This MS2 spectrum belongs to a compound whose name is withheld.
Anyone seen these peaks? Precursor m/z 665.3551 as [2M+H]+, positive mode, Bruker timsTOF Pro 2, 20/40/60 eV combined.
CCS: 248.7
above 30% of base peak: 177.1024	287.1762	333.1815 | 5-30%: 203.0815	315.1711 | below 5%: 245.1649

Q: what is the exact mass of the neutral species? 332.1736. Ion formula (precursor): C36H49N4O8+. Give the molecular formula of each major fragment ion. 333.1815 C18H25N2O4+, 287.1762 C17H23N2O2+, 177.1024 C10H13N2O+. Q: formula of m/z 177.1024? C10H13N2O+. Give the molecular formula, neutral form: C18H24N2O4. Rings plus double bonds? 8. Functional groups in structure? carboxylic acid; amide; lactam; benzene ring. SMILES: CCC(CC)(CC(=O)Nc1cccc(N2CCCC2=O)c1)C(=O)O. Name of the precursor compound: 2,2-diethyl-3-{[3-(2-oxopyrrolidin-1-yl)phenyl]carbamoyl}propanoic acid.
